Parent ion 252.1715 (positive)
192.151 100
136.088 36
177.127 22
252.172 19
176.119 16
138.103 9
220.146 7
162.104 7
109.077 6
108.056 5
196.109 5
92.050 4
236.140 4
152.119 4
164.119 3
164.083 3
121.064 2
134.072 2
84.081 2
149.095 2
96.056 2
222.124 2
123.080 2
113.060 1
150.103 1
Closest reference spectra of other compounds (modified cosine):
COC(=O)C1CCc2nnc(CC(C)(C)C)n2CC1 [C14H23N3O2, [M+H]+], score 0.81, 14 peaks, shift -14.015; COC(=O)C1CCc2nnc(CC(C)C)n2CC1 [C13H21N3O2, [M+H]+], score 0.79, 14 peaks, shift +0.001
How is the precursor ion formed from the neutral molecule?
[M+H]+
What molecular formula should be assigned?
C13H21N3O2
Calculated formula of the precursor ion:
C13H22N3O2+
Determine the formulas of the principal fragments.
192.151 C11H18N3+; 176.119 C10H14N3+; 136.088 C7H10N3+
Translate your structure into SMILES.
COC(=O)C1CCc2nnc(C(C)(C)C)n2CC1
Which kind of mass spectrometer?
Bruker timsTOF Pro 2
Collision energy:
40 eV
CCS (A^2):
157.3
